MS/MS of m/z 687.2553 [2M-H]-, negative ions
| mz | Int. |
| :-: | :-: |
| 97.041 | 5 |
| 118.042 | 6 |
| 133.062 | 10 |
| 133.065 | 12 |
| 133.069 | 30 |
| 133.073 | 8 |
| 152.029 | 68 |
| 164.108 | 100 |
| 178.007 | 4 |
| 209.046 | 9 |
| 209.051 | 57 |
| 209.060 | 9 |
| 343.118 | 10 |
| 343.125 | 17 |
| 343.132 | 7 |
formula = C17H20N4O2S
smiles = CC(Cc1ccc(O)cc1)N(C)C(=O)NCc1cn2ccsc2n1
instrument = Bruker timsTOF Pro 2
collision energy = 60 eV
ccs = 256.7
